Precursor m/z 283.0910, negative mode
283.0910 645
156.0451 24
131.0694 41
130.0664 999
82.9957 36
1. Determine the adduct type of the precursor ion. [M-H-H2O]-
2. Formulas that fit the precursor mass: C16H18N2O2S (-0.2 ppm), C10H23ClN2O4S (+7.1 ppm), C8H23ClN6S2 (-8.5 ppm), C8H19FN4O5S (+9.3 ppm), C18H16F2O2 (-9.9 ppm); 48 CHNOPSFCl formulas within 10 ppm
3. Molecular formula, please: C16H18N2O2S
4. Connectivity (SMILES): c1ccsc1C(C)NC(=O)NC1c2ccccc2CC1O
5. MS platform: Bruker timsTOF Pro 2
6. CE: 20 eV
7. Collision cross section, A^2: 173.5
